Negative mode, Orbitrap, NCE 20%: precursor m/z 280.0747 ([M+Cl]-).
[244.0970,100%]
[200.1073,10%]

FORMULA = C14H15NO3
SMILES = O=C(O)c1cccc(C(=O)NC2CC=CCC2)c1
